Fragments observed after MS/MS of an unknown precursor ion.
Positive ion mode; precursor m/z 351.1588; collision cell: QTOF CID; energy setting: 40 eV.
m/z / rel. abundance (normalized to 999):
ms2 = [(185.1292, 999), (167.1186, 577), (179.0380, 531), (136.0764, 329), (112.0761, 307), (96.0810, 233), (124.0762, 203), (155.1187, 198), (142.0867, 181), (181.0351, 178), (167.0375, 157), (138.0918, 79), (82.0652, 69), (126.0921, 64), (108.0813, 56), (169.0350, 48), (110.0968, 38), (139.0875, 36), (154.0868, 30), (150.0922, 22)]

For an [M+H]+ ion, the uncharged species has mass 351.1588 - 1.0073 = 350.1515 Da.
Of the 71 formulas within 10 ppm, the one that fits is C17H23ClN4O2 (+1.6 ppm, RDBE 8).
Consistent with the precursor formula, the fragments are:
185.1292 C9H17N2O2+, loss of C8H7ClN2
179.0380 C9H8ClN2+, loss of C8H16N2O2
167.1186 C9H15N2O+, loss of C8H9ClN2O
155.1187 C8H15N2O+, loss of C9H9ClN2O
142.0867 C7H12NO2+, loss of C10H12ClN3
136.0764 C8H10NO+, loss of C9H14ClN3O
124.0762 C7H10NO+, loss of C10H14ClN3O
112.0761 C6H10NO+, loss of C11H14ClN3O
96.0810 C6H10N+, loss of C11H14ClN3O2
Interpreted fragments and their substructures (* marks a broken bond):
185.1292 *CN1CCCC(O)(CC(=O)NC)C1
179.0380 *Cc1nc2ccc(Cl)cc2n1C
167.1186 *CN1CCCC(*)(CC(=O)NC)C1
155.1187 *N1CCCC(*)(CC(=O)NC)C1
We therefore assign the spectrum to n1(C)c(CN2CCCC(O)(CC(=O)NC)C2)nc2ccc(Cl)cc21, a compound of formula C17H23ClN4O2.
